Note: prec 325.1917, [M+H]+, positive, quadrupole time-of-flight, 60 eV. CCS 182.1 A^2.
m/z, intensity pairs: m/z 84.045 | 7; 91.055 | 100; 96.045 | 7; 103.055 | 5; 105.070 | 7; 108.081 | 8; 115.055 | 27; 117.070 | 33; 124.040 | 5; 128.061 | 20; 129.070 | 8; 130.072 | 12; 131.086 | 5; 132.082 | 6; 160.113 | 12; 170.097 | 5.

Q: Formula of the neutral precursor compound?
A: C20H24N2O2
Q: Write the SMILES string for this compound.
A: Cc1nc(CC2CC2)oc1C(=O)N1CCCC(c2ccccc2)C1
